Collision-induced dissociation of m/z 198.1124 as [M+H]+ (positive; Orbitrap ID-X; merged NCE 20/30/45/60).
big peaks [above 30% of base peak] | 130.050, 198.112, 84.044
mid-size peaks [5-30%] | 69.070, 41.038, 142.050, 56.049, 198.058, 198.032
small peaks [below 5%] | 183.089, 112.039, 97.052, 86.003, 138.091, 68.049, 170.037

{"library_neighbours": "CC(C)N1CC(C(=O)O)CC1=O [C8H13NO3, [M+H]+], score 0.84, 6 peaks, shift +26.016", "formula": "C10H15NO3", "fragments": "183.089 C9H13NO3+; 142.050 C6H8NO3+; 130.050 C5H8NO3+; 112.039 C5H6NO2+; 84.044 C4H6NO+; 69.070 C5H9+; 56.049 C3H6N+; 41.038 C3H5+", "rdbe": "4", "groups": "carboxylic acid; lactam", "smiles": "O=C(O)C1CC(=O)N(C2CCCC2)C1"}
